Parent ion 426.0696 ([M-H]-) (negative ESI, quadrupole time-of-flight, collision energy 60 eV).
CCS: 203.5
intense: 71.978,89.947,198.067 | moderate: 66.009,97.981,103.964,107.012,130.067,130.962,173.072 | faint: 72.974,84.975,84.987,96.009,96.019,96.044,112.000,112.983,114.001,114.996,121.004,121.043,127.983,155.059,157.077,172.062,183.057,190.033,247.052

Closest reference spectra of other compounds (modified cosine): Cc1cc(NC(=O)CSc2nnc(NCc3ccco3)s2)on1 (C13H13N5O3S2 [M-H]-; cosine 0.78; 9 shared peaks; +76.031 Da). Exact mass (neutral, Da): 427.0773. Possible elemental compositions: C12H27Cl2N3O5S2 (-0.1 ppm), C19H17N5O3S2 (-0.9 ppm), C25H18NO2PS (-6.3 ppm); 265 CHNOPSFCl formulas within 10 ppm. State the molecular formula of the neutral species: C19H17N5O3S2. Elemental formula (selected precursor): C19H16N5O3S2-. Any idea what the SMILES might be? Cc1ccc(-c2cc(NC(=O)CSc3nnc(NCc4ccco4)s3)on2)cc1.
